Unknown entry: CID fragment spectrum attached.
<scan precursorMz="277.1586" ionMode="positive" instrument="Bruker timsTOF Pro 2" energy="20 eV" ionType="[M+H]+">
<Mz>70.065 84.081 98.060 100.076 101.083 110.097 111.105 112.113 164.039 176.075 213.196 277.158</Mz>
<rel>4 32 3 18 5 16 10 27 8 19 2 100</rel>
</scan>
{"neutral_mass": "276.1508", "formula": "C12H24N2O3S", "rdbe": "2", "groups": "sulfonamide, morpholine, long alkyl chain", "smiles": "CC1CN(S(=O)(=O)N2CCCCCCC2)CCO1", "name": "1-[(2-methylmorpholin-4-yl)sulfonyl]azocane"}
